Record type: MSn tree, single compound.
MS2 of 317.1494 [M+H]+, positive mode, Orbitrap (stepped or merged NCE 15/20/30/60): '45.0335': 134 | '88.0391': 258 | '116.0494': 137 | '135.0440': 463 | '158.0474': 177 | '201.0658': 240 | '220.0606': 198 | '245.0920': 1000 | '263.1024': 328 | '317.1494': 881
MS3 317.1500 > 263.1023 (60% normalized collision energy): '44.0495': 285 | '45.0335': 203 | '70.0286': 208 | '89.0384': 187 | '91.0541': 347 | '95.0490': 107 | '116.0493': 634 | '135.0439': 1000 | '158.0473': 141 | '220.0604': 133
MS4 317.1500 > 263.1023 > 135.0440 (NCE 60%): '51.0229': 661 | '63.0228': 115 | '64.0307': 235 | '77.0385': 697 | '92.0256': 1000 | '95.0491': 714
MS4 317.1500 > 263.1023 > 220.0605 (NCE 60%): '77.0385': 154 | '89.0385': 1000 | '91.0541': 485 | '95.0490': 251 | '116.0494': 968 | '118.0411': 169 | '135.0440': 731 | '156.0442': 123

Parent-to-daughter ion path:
C17H21N2O4+ -(C4H6)-> C13H15N2O4+ -(C2H5N)-> C11H10NO4+
{"formula": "C17H20N2O4", "smiles": "CC1CCOCCN1C(=O)c1cc(-c2ccccc2OC)on1"}
